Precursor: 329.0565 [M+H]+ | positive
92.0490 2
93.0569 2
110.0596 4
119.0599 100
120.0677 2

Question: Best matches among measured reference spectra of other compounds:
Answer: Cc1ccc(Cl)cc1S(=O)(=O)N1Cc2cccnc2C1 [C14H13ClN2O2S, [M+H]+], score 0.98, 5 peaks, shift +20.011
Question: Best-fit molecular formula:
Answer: C14H11F3N2O2S
Question: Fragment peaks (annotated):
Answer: 119.0599 C7H7N2+
Question: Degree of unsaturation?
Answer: 9
Question: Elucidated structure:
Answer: O=S(=O)(c1ccc(C(F)(F)F)cc1)N1Cc2cccnc2C1
Question: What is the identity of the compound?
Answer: 6-[4-(trifluoromethyl)benzenesulfonyl]-5H,6H,7H-pyrrolo[3,4-b]pyridine
Question: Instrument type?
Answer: Orbitrap ID-X
Question: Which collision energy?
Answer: NCE 60%
